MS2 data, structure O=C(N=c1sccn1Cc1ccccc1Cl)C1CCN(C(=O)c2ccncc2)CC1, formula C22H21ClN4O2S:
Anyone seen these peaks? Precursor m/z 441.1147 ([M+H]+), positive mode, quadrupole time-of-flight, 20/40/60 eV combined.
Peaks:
(79.042 51) "C5H5N+";
(80.050 27) "C5H6N+";
(106.029 50) "C6H4NO+";
(107.037 30);
(125.016 767) "C5H5N2S+";
(135.056 21) "C7H7N2O+";
(189.103 51) "C11H13N2O+";
(225.026 197) "C10H10ClN2S+";
(441.116 1000) "C22H22ClN4O2S+"
